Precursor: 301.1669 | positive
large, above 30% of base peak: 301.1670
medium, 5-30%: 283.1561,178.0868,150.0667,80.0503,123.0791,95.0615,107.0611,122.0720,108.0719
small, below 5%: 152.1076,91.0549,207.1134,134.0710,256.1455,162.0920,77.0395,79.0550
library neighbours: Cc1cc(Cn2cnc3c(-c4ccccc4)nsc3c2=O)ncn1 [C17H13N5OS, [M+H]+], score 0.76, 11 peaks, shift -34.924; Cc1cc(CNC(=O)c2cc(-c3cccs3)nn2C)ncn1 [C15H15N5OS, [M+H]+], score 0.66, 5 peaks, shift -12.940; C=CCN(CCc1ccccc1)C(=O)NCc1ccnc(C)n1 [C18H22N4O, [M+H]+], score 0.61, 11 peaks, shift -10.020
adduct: [M+H]+
formula: C16H20N4O2
fragments: 283.1561 C16H19N4O+, 178.0868 C10H12NO2+, 150.0667 C7H8N3O+, 95.0615 C5H7N2+, 80.0503 C5H6N+
name: 5,5-dimethyl-N-[(6-methylpyrimidin-4-yl)methyl]-4,5,6,7-tetrahydro-1,2-benzoxazole-3-carboxamide
smiles: C(NC(=O)c1noc2c1CC(C)(C)CC2)c1cc(C)ncn1
instrument: Bruker timsTOF Pro 2
collision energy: 20/40/60 eV combined
ccs: 178.8
